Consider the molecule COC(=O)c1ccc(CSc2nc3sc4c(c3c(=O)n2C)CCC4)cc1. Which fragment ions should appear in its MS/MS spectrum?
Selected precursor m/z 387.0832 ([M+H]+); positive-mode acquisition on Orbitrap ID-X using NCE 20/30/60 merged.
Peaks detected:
    121.064,28% C8H9O+
    149.059,100% C9H9O2+
    237.015,4% C10H9N2OS2+
    254.063,3%
    322.077,5%
    355.056,16% C18H15N2O2S2+
    373.067,8% C18H17N2O3S2+
    387.083,15% C19H19N2O3S2+
